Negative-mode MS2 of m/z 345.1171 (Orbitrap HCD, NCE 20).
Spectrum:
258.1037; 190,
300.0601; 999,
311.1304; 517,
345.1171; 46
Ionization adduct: [M-H]-
Formulas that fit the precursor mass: C20H18N4S (-2.4 ppm), C13H23N4O3PS (+4.4 ppm), C16H21ClF2N2O2 (-4.6 ppm); 38 CHNOPSFCl formulas within 5 ppm
Which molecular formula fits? C20H18N4S
Major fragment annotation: 300.0601 C18H10N3S-, 258.1037 C17H12N3-
Report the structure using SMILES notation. CCNC(=S)Nc1ccc(-c2nccc3c2[nH]c2ccccc23)cc1
